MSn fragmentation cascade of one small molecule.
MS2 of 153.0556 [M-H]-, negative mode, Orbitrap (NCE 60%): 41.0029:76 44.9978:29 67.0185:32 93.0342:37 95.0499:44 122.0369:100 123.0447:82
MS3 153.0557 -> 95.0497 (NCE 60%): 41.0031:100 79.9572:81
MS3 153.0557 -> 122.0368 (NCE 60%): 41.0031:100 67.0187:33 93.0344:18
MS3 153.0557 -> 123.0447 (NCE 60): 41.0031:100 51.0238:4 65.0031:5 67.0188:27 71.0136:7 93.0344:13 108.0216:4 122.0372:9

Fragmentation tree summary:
C8H9O3- -(C2H2O2)-> C6H7O-
C8H9O3- -(CH3O)-> C7H6O2-
C8H9O3- -(CH2O)-> C7H7O2-
Q: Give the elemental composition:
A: C8H10O3
Q: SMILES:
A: OCCc1ccc(O)c(O)c1
Q: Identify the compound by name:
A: Hydroxytyrosol
Q: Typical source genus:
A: Olea
